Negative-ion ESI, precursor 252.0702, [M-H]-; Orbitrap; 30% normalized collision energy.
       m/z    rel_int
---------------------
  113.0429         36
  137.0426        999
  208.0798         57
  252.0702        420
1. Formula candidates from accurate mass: C12H15NO3S (+0.8 ppm), C12H13ClFN3 (-2.9 ppm), C9H16FNO4S (-3.7 ppm); 9 CHNOPSFCl formulas within 5 ppm
2. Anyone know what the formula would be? C12H15NO3S
3. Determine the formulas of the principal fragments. 208.0798 C11H14NOS-; 137.0426 C8H9S-
4. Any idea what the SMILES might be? CC(NC(=O)c1csc2c1CCCC2)C(=O)O
